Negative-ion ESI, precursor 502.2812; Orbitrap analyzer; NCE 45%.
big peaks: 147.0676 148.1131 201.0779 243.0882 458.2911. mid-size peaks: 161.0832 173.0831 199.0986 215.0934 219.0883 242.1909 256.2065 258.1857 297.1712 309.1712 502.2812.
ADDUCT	[M-H]-
CANDIDATE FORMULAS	C19H43F2N7O2S2 (-0.6 ppm), C18H39F2N7O7 (+1.1 ppm), C29H37N5O3 (-2.3 ppm), C18H42FN7O6S (-3.3 ppm), C19H46N5O6PS (-4.3 ppm); 66 CHNOPSFCl formulas within 5 ppm
FORMULA	C29H37N5O3
NEUTRAL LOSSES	CO2 (carbon dioxide) to 458.2911
CLASS	Organoheterocyclic compounds / Triazolopyrimidines
NAME	Filibuvir
SMILES	CCc1cc(CCC2(C3CCCC3)CC(O)=C(Cc3nc4nc(C)cc(C)n4n3)C(=O)O2)cc(CC)n1
